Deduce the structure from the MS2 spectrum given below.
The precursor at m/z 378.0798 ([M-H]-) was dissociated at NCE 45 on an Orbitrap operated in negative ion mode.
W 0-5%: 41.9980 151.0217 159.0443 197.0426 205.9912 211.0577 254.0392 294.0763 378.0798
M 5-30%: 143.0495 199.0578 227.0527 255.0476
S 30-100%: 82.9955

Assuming [M-H]-, what neutral mass results? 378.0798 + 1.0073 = 379.0871 Da.
Q: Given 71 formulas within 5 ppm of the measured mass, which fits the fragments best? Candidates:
C16H18ClN5O2S +0.3 ppm, 100%
C15H18N5O3PS +0.7 ppm, 100%
C11H15F2N7O4S -0.9 ppm, 100%
C21H17NO4S -2.0 ppm, 100%
C14H14FN7O3S +2.1 ppm, 100%
Candidate C21H17NO4S preferred (-2.0 ppm, RDBE 14); candidates such as C16H18ClN5O2S achieve the same coverage only with more heteroatom kinds.
Breaking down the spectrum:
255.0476 C15H11O2S-, loss of C6H5NO2
227.0527 C14H11OS-, loss of C7H5NO3
199.0578 C13H11S-, loss of C8H5NO4
143.0495 C10H7O-, loss of C11H9NO3S
82.9955 C4H3S-, loss of C17H13NO4
Structural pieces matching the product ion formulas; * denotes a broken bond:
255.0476 *C(=O)C(=C(O)c1ccc(C)cc1)C(*)c1cccs1
227.0527 *C(=C(O)c1ccc(C)cc1)C(*)c1cccs1
82.9955 *c1cccs1
Identified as c1ccc(CN2C(=O)C(=O)C(=C(O)c3ccc(C)cc3)C2c2cccs2)o1 (molecular formula C21H17NO4S).
